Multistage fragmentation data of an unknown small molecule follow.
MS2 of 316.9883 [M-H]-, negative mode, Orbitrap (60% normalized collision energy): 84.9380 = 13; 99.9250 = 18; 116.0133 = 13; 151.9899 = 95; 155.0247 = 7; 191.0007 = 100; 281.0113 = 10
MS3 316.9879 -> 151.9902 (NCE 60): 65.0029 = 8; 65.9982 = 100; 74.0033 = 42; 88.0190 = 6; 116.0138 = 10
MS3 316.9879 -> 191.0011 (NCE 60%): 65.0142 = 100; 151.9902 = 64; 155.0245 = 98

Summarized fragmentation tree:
C15H7Cl2N2O2- -(C8H4ClNO)-> C7H3ClNO-
Which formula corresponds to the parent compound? C15H8Cl2N2O2. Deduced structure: Clc1ccc2oc(Cc3nc4cc(Cl)ccc4o3)nc2c1.
